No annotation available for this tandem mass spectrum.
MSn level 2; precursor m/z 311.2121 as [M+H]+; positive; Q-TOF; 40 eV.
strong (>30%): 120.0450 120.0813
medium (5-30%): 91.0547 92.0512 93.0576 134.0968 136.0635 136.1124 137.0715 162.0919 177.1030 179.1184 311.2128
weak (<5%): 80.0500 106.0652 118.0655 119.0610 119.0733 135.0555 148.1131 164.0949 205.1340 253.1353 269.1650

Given [M+H]+, one obtains M = 311.2121 - 1.0073 = 310.2048 Da.
For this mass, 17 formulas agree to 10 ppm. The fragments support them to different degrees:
C20H26N2O +1.0 ppm, 96%
C17H27FN2O2 -2.7 ppm, 98%
C13H23FN8 +6.0 ppm, 57%
C17H30N2OS -9.9 ppm, 95%
Tie-break: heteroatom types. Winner C20H26N2O (+1.0 ppm, RDBE 9); runner-up C17H27FN2O2 needs more element kinds.
Fragments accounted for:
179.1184 C10H15N2O+, loss of C10H12
162.0919 C10H12NO+, loss of C10H15N
134.0968 C9H12N+, loss of C11H15NO
120.0813 C8H10N+, loss of C12H17NO
120.0450 C7H6NO+, loss of C13H21N
93.0576 C6H7N+, loss of C14H20NO
91.0547 C7H7+, loss of C13H20N2O; benzyl/tropylium
Candidate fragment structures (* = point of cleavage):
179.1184 *NC(=O)C(c1cccnc1)C(C)C
162.0919 *C(=O)C(c1cccnc1)C(C)C
134.0968 *C(c1cccnc1)C(C)C
120.0450 *C(=O)C(*)c1cccnc1
ID: CC(CCc1ccccc1)NC(=O)C(c1cccnc1)C(C)C  FORMULA: C20H26N2O
